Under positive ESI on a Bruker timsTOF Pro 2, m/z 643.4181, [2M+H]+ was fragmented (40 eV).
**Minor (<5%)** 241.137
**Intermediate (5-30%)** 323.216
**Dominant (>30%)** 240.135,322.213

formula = C17H27N3O3
smiles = CC1(OCC(=O)NC2CC(Cn3ccnc3)CC2O)CCCC1
name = rac-N-[(1R,2R)-2-hydroxy-4-[(1H-imidazol-1-yl)methyl]cyclopentyl]-2-[(1-methylcyclopentyl)oxy]acetamide
